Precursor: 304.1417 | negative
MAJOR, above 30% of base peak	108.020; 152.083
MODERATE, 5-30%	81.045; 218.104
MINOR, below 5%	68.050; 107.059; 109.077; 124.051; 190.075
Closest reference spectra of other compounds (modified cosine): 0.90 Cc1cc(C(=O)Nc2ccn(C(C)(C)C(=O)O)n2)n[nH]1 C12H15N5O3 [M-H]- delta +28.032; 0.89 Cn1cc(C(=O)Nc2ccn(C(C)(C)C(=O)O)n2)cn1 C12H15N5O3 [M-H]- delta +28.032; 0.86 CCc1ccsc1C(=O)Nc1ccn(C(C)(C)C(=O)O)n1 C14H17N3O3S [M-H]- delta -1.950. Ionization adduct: [M-H]-. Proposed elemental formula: C14H19N5O3. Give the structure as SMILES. CCn1nc(C)cc1C(=O)Nc1ccn(C(C)(C)C(=O)O)n1. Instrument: Bruker timsTOF Pro 2. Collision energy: 40 eV. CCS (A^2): 196.8.
